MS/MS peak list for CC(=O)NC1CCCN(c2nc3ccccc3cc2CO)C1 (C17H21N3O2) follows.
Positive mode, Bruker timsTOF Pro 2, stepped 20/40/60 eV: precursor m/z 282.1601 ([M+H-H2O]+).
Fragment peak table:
282.1606 999 C17H20N3O+
240.1494 168 C15H18N3+
223.1232 296 C15H15N2+
195.0918 105 C13H11N2+
185.1067 56 C12H13N2+
183.0902 48 C12H11N2+
182.0810 76
181.0779 23 C12H9N2+
171.0914 474 C11H11N2+
169.0764 31 C11H9N2+
167.0725 29 C12H9N+
159.0919 102 C10H11N2+
158.0854 63 C10H10N2+
142.0658 400 C10H8N+
140.0467 38
124.0752 38 C7H10NO+
116.0495 87
115.0542 312
98.0837 25 C5H10N2+
82.0658 22 C5H8N+
Ion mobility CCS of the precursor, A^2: 162.5
